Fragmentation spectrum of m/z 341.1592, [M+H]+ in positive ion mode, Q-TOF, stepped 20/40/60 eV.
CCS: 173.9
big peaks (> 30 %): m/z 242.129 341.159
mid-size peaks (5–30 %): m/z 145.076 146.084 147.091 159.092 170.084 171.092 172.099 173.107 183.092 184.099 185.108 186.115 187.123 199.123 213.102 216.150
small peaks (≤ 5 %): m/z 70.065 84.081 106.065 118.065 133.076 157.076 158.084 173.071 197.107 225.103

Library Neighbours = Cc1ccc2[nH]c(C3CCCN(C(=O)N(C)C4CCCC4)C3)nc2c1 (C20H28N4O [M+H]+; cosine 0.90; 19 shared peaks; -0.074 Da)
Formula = C16H19F3N4O
Rdbe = 8
Smiles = Cc1ccc2[nH]c(C3CCCN(C(=O)NCC(F)(F)F)C3)nc2c1
